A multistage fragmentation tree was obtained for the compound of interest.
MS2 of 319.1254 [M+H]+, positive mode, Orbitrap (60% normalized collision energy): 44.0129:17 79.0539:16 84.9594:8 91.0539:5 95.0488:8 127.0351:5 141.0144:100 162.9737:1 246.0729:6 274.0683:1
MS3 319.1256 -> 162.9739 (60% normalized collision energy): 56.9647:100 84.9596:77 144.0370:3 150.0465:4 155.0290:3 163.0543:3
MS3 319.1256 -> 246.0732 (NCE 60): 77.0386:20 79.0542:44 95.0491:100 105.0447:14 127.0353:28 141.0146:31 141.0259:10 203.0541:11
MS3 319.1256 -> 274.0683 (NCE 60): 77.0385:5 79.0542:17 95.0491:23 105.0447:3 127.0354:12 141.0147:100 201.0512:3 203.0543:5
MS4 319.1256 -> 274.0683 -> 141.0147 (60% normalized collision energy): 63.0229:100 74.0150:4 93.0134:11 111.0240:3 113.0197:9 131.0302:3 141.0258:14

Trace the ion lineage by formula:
C17H17F2N2O2+ -(C3H7NO)-> C14H10F2NO+
C17H17F2N2O2+ -(C2H7N)-> C15H10F2NO2+ -(C8H7NO)-> C7H3F2O+
- Which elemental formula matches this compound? C17H16F2N2O2
- Any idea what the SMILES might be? CCNC(=O)c1ccc(C)c(NC(=O)c2cccc(F)c2F)c1
